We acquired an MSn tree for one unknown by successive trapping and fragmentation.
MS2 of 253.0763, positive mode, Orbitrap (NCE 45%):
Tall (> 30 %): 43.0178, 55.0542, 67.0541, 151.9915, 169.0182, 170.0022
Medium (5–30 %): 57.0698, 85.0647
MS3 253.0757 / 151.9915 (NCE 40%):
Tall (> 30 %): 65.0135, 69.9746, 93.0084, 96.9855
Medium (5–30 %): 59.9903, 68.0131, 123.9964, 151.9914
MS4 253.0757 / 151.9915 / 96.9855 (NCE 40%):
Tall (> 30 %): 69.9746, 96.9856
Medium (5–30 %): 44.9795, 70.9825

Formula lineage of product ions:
C10H13N4O2S+, minus C5H11NO gives C5H2N3OS+, minus C2HNO gives C3HN2S+
- Which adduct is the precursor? [M+H]+
- Which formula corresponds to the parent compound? C10H12N4O2S
- Structure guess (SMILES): O=c1[nH]c(=S)n(CC2CCCO2)c2nc[nH]c12
